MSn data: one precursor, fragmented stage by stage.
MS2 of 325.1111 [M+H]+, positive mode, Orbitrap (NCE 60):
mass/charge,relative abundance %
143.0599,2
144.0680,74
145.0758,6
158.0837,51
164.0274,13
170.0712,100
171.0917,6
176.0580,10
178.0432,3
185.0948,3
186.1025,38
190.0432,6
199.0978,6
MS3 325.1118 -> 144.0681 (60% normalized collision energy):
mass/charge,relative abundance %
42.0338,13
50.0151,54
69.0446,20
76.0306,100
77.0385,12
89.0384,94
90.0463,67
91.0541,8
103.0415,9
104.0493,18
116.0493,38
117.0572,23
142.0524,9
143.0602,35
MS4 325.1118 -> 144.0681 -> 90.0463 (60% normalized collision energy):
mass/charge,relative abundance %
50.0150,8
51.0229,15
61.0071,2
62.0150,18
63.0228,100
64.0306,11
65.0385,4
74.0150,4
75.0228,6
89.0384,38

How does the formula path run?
C17H17N4OS+ -(C8H9N2OS)-> C9H8N2+ -(C2H2N2)-> C7H6+
Formula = C17H16N4OS
Smiles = CC(=NNC(=O)Cc1cccs1)c1ccc(-n2ccnc2)cc1
Name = N'-{1-[4-(1H-imidazol-1-yl)phenyl]ethylidene}-2-(2-thienyl)acetohydrazide
